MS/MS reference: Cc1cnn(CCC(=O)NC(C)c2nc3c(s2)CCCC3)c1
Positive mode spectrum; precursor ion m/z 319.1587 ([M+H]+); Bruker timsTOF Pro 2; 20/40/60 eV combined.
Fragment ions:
Mass,intensity
77.039,3
79.054,8
83.061,9
113.042,3
137.071,13
138.038,16
166.069,100
168.066,6
237.106,29
319.159,10
